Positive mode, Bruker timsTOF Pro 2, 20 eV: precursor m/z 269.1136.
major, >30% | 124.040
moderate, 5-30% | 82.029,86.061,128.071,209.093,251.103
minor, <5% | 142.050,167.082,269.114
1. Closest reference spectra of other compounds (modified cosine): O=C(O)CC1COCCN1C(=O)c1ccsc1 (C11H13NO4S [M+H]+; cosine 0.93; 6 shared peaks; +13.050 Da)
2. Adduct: [M+H]+
3. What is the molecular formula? C12H16N2O5
4. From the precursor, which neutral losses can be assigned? C2H4O2 (acetic acid) to 209.093
5. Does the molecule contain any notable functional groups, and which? carboxylic acid; amide; morpholine
6. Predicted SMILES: c1(C)onc(C)c1C(=O)N1CCOCC1CC(=O)O
